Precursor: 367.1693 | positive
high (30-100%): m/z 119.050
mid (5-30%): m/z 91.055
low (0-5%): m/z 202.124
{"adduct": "[M+H]+", "formula": "C18H26N2O4S", "rdbe": "7", "smiles": "C1(CS(=O)(=O)NC2CCN(C(=O)c3ccc(C)cc3)CC2)CCCO1", "name": "N-[1-(4-methylbenzoyl)piperidin-4-yl]-1-(oxolan-2-yl)methanesulfonamide", "instrument": "Bruker timsTOF Pro 2", "collision_energy": "40 eV", "ccs": "189.1"}
